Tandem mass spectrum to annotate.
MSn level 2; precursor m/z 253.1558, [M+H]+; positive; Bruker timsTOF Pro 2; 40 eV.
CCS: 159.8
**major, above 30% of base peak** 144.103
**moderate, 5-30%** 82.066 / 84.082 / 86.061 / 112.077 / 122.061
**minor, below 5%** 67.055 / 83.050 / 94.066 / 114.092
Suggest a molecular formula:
C13H20N2O3
Proposed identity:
[(2S,4S)-1-[(5-cyclopropyl-1,3-oxazol-2-yl)methyl]-4-methoxypyrrolidin-2-yl]methanol
Translate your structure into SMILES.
COC1CC(CO)N(Cc2ncc(C3CC3)o2)C1
